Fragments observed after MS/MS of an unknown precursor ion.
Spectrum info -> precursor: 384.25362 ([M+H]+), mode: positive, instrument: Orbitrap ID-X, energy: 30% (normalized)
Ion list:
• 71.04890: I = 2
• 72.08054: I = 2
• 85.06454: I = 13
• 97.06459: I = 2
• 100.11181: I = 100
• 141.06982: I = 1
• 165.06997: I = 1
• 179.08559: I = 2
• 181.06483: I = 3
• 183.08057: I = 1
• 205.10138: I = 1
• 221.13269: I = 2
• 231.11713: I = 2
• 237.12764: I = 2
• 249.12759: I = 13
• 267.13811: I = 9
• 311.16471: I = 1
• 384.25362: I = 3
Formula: C24H33NO3
Smiles: CCN(CC)CCOC(=O)C(Cc1cccc2ccccc12)CC1CCCO1
